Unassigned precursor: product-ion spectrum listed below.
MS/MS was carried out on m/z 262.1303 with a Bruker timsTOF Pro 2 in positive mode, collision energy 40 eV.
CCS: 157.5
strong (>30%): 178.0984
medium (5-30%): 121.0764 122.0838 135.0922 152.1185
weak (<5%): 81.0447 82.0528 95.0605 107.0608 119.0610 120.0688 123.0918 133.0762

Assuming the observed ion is [M+H]+, M is 262.1303 - 1.0073 = 261.1230 Da.
Candidates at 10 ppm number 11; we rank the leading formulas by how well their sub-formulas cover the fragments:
C12H15N5O2 +1.7 ppm, 100%
C7H16ClN9 +5.0 ppm, 87%
C9H16FN5O3 -2.7 ppm, 32%
C10H20N3O3P -4.6 ppm, 32%
Assigning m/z 152.1185 as C8H14N3+ works for C12H15N5O2; the same peak has no subformula in C7H16ClN9.
Given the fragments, C12H15N5O2 is the most plausible formula (+1.7 ppm; RDBE 8).
Product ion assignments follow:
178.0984 C9H12N3O+, loss of C3H4N2O
152.1185 C8H14N3+, loss of C4H2N2O2
135.0922 C8H11N2+, loss of C4H5N3O2
122.0838 C7H10N2+, loss of C5H6N3O2
121.0764 C7H9N2+, loss of C5H7N3O2
Parts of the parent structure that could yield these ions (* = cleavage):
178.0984 *C(=O)NCC1CCc2nccn2C1
152.1185 *NCC1CCc2nccn2C1
135.0922 *CC1CCc2nccn2C1
122.0838 *C1CCc2nccn2C1
Compound: 3-({5H,6H,7H,8H-imidazo[1,2-a]pyridin-6-yl}methyl)-1-(1,2-oxazol-3-yl)urea. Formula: C12H15N5O2. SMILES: O=C(NCC1CCc2nccn2C1)Nc1ccon1.
